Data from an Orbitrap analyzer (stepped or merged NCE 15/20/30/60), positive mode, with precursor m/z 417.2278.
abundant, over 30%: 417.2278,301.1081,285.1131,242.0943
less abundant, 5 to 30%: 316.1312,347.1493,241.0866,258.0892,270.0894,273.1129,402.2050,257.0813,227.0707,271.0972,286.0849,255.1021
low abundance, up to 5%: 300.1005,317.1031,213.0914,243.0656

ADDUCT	[M+H]+
CANDIDATE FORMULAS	C17H32N6O4S (-0.1 ppm), C21H33FO7 (-1.2 ppm), C24H32O6 (+1.5 ppm), C19H33ClN4O4 (+3.6 ppm); 51 CHNOPSFCl formulas within 5 ppm
FORMULA	C24H32O6
PRECURSOR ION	C24H33O6+
CLASS	Phenylpropanoids and polyketides > Tannins > Hydrolyzable tannins
NP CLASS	Shikimates and Phenylpropanoids > Lignans
SMILES	COc1c(OC)c(OC)cc2c1-c1c(cc(OC)c(OC)c1OC)CC(C)C(C)C2
NAME	schisandrin A
REPORTED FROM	Schisandra chinensis, Schisandra rubriflora, among others
